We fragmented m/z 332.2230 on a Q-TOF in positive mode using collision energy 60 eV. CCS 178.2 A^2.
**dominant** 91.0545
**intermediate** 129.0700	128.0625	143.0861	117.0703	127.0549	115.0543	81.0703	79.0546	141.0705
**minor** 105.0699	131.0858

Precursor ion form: [M+H]+. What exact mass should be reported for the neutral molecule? 331.2147. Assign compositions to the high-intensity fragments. 143.0861 C11H11+; 129.0700 C10H9+; 128.0625 C10H8+; 117.0703 C9H9+; 91.0545 C7H7+. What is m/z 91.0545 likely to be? C7H7+. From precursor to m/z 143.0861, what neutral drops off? C9H19NO3. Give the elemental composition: C20H29NO3. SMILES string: CC1OCCCC1C(=O)N1CCC(CO)(Cc2ccccc2)CC1. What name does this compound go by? {4-benzyl-1-[(2S,3S)-2-methyloxane-3-carbonyl]piperidin-4-yl}methanol.
